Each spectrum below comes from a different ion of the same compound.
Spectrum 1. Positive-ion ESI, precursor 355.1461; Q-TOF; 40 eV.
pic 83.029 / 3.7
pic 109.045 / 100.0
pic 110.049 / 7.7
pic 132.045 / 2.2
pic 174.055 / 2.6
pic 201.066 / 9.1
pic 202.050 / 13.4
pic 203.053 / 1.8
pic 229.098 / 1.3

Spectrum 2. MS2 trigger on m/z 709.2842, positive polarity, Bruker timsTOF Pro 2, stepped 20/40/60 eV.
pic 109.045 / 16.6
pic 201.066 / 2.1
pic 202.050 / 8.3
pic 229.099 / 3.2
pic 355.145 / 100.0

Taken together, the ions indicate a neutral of 354.1388 from 355.1461 as [M+H]+, 354.1385 from 709.2842 as [2M+H]+.
1. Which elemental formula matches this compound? C20H19FN2O3
2. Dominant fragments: from the [M+H]+ precursor, 202.050 C11H8NO3+, 201.066 C11H9N2O2+, 109.045 C7H6F+
3. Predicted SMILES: Fc1ccccc1CN(CC)C(=O)c1cccc(N2C(=O)CCC2=O)c1
